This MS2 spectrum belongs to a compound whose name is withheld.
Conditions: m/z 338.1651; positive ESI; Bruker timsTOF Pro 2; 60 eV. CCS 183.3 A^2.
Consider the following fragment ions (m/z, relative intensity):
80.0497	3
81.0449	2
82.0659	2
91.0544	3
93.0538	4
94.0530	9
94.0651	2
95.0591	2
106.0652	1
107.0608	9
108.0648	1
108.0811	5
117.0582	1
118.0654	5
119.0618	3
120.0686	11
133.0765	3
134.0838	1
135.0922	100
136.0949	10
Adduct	[M+H]+
Neutral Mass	337.1572
Precursor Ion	C15H24N5O2S+
Fragments	135.0922 C8H11N2+, 120.0686 C7H8N2+, 118.0654 C8H8N+, 108.0811 C7H10N+, 107.0608 C6H7N2+, 94.0530 C5H6N2+
Formula	C15H23N5O2S
Rdbe	7
Groups	sulfonamide; imidazole
Smiles	CC(C)Cn1cnc(S(=O)(=O)NCc2cn3c(n2)CCCC3)c1
Name	N-({5H,6H,7H,8H-imidazo[1,2-a]pyridin-2-yl}methyl)-1-(2-methylpropyl)-1H-imidazole-4-sulfonamide
